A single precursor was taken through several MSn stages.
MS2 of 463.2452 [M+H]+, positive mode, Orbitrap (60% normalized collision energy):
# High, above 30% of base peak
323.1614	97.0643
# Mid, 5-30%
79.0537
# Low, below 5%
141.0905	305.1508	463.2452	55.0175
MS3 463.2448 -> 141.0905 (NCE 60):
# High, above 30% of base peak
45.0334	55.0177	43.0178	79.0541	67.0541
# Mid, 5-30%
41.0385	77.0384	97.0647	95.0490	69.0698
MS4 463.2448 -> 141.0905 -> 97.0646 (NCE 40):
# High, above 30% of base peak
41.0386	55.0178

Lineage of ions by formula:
C25H31N6O3+ -(C17H18N6O)-> C8H13O2+ -(C2H4O)-> C6H9O+
1. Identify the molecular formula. C25H30N6O3
2. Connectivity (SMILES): Nc1ccc(-c2nc(N3CC4CCC(C3)O4)c3cnn(C4CCC5(CC4)OCCO5)c3n2)cc1
